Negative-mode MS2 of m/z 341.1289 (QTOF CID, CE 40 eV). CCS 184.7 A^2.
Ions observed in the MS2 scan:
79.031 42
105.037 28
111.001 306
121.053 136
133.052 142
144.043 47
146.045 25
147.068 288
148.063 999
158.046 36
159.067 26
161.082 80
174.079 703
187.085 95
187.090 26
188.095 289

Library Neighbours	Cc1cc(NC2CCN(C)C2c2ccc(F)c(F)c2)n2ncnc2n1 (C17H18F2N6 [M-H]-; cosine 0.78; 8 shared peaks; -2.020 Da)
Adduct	[M-H]-
Candidate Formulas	C17H19ClN6 (+0.6 ppm), C19H19FN2O3 (-5.2 ppm), C12H19FN8OS (-7.2 ppm); 64 CHNOPSFCl formulas within 10 ppm
Formula	C17H19ClN6
Fragments	188.095 C9H10N5-; 174.079 C8H8N5-; 148.063 C6H6N5-; 147.068 C7H7N4-; 111.001 C6H4Cl-
Groups	tertiary amine; benzene ring; pyrrolidine; pyrazole; pyrimidine; aryl chloride
Smiles	CN1CCC(Nc2ncnc3c2cnn3C)C1c1ccc(Cl)cc1
